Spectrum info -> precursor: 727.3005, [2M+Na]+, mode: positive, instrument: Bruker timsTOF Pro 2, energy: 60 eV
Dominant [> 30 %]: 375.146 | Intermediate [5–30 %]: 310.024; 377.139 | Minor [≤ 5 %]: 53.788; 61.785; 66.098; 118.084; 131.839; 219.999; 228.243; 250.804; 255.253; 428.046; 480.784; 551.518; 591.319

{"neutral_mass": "352.1554", "formula": "C18H25ClN2O3", "groups": "methoxy; urea; benzene ring; morpholine; aryl chloride", "smiles": "COc1ccc(CCNC(=O)N2CCOC3(CCCC3)C2)c(Cl)c1"}
